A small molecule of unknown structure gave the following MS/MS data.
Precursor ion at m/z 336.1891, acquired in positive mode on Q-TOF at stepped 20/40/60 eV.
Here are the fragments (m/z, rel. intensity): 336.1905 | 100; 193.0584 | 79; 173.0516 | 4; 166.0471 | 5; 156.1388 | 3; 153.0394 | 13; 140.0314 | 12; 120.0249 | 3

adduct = [M+H]+
formula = C18H23F2N3O
name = (1-{[1-(2,6-difluorophenyl)-1H-pyrazol-3-yl]methyl}-4-ethylpiperidin-4-yl)methanol
smiles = CCC1(CO)CCN(Cc2ccn(-c3c(F)cccc3F)n2)CC1
